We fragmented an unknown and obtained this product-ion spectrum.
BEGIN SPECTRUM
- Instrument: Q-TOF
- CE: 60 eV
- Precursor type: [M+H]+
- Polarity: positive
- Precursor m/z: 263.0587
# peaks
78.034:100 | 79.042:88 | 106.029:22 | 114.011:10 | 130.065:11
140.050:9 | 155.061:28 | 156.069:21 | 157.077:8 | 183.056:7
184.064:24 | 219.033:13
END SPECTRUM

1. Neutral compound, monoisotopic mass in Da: 262.0509
2. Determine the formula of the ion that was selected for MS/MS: C13H12ClN2O2+
3. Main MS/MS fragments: 219.033 C11H8ClN2O+, 184.064 C11H8N2O+, 114.011 C5H5ClN+, 106.029 C6H4NO+, 79.042 C5H5N+, 78.034 C5H4N+
4. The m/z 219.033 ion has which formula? C11H8ClN2O+
5. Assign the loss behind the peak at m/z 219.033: C2H4O
6. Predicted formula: C13H11ClN2O2
7. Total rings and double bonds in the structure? 9
8. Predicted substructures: amide, methoxy, benzene ring, pyridine, aryl chloride
9. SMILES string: COc1cc(NC(=O)c2cccnc2)ccc1Cl
